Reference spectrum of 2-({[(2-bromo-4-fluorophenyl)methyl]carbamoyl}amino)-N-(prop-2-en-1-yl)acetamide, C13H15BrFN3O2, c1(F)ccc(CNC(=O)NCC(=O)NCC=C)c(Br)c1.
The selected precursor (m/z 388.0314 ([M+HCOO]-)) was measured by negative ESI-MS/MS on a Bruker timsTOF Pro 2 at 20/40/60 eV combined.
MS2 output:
# peak_mz;INTENSITY
78.9188;206
113.0723;999
139.0508;34
284.9684;220
342.0265;902
CCS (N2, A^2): 178.4
